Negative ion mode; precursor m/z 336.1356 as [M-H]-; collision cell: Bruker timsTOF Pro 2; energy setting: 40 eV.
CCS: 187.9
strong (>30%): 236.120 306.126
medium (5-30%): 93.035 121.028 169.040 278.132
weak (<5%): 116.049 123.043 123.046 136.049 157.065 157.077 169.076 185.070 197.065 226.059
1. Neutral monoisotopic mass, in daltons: 337.1426
2. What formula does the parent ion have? C19H18N3O3-
3. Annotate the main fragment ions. 236.120 C15H14N3-, 121.028 C7H5O2-, 93.035 C6H5O-
4. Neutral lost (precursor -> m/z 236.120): C4H4O3
5. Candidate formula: C19H19N3O3
6. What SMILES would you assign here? CCc1c(NC(=O)c2occ3c2CCOC3)cnn1-c1ccccc1
7. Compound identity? N-(5-ethyl-1-phenyl-1H-pyrazol-4-yl)-4H,6H,7H-furo[3,4-c]pyran-1-carboxamide
